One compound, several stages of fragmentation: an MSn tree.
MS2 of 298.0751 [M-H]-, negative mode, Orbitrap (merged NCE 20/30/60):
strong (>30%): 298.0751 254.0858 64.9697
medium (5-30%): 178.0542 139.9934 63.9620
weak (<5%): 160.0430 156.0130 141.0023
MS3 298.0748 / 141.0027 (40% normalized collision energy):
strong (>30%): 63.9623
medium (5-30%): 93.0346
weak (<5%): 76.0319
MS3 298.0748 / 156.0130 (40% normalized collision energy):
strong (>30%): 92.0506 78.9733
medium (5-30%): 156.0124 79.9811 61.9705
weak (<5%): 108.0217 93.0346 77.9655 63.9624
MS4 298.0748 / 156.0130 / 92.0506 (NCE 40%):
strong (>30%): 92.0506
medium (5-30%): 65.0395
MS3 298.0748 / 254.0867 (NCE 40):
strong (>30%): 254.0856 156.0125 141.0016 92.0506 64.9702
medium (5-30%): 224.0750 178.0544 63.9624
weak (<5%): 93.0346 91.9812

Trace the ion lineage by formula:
C13H16NO5S-, minus C7H11NO3 gives C6H5O2S-
C13H16NO5S-, minus C7H10O3 gives C6H6NO2S-
C13H16NO5S-, minus CO2 gives C12H16NO3S-
1. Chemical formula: C13H17NO5S
2. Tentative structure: O=C(O)c1ccc(S(=O)(=O)NCC2CCOCC2)cc1
